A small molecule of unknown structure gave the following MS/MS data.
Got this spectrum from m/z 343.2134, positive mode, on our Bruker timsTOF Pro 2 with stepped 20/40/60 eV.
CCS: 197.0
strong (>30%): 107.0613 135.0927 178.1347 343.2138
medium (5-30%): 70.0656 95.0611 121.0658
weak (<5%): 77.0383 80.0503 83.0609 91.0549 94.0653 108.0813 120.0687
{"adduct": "[M+H]+", "diagnostic_ions": "91.0549 = benzyl/tropylium", "formula": "C19H26N4O2", "groups": "amide; methoxy; tertiary amine; benzene ring; piperidine; pyrazole", "name": "N-[(3-methoxyphenyl)methyl]-2-[4-(1-methyl-1H-pyrazol-4-yl)piperidin-1-yl]acetamide", "smiles": "COc1cccc(CNC(=O)CN2CCC(c3cnn(C)c3)CC2)c1"}
